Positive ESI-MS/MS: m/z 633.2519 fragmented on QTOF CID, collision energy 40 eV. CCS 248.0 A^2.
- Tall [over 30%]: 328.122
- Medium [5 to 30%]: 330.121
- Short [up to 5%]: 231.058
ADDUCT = [2M+Na]+
FORMULA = C14H19N5OS
PRECURSOR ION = C28H38N10NaO2S2+
SMILES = Cc1nc2c(s1)CCCC2CNC(=O)c1cnn(C)c1N
NAME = 5-amino-1-methyl-N-[(2-methyl-4,5,6,7-tetrahydro-1,3-benzothiazol-4-yl)methyl]-1H-pyrazole-4-carboxamide
